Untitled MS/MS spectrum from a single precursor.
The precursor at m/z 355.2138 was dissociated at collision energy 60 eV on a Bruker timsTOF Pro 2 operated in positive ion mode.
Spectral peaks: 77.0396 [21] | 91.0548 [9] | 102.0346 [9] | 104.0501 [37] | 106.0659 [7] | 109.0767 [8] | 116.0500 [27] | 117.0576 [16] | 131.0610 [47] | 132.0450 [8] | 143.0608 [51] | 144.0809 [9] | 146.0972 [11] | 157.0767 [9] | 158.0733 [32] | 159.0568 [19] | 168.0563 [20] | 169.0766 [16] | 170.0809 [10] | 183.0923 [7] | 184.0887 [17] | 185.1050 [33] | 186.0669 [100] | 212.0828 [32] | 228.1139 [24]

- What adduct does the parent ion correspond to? [M+H]+
- Candidate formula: C20H26N4O2
- Any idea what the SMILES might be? CC(C)c1c(NC(=O)NC23CC2COC3(C)C)cnn1-c1ccccc1
